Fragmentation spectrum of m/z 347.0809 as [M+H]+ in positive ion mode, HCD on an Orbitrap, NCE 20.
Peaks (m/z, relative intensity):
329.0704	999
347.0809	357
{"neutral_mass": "346.0736", "fragments": "329.0704 C15H13N4O3S+", "neutral_losses": "H2O (water) to 329.0704", "formula": "C15H14N4O4S", "smiles": "S(c1ccccc1C(=O)O)c1nc2c(=O)n(C)c(=O)n(C)c2n1C", "name": "2-[(1,3,9-trimethyl-2,6-dioxo-2,3,6,9-tetrahydro-1H-purin-8-yl)sulfanyl]benzoic acid"}
